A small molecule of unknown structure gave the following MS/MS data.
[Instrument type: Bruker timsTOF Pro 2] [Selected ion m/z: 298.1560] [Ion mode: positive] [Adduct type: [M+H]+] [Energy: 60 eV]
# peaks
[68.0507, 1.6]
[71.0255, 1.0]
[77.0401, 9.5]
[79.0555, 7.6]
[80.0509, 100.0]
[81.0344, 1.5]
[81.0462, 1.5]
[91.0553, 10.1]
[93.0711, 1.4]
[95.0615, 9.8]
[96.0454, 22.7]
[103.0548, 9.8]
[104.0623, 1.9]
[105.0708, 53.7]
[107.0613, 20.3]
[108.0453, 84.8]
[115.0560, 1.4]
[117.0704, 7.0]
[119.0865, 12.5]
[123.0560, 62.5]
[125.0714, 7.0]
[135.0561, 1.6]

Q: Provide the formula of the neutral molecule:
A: C17H19N3O2
Q: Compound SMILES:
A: C1CN(C(=O)CCc2ccccc2C)Cc2c1nc[nH]c2=O
